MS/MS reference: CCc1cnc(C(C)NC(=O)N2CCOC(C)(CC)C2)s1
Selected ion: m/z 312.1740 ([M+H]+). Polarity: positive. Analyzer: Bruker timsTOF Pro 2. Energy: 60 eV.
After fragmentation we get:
85.011 7
87.027 18
124.022 3 C6H6NS+
125.030 62 C6H7NS+
140.053 100 C7H10NS+
Collision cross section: 175.1
